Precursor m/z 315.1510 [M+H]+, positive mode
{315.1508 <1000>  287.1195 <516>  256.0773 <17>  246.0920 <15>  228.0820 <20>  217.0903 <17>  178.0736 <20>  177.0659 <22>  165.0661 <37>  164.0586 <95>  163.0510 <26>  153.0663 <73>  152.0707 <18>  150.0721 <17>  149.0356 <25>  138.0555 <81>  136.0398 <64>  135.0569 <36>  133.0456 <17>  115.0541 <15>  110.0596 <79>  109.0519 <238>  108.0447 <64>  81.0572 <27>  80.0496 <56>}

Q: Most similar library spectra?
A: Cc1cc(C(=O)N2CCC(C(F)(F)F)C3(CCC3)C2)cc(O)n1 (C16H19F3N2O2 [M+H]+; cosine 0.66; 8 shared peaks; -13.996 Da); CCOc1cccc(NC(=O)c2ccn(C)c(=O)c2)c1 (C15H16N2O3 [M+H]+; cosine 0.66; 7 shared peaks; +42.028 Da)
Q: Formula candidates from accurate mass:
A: C18H19FN2O2 (+2.1 ppm), C18H22N2OS (-5.0 ppm), C12H24ClFN2O4 (+9.1 ppm), C13H17F3N6 (-9.4 ppm); 38 CHNOPSFCl formulas within 10 ppm
Q: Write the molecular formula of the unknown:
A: C18H19FN2O2
Q: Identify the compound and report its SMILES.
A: Cn1cc(C(=O)NCC2(c3ccc(F)cc3)CCC2)ccc1=O
Q: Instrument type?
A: Bruker timsTOF Pro 2
Q: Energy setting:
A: 20/40/60 eV combined
Q: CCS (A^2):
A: 178.8
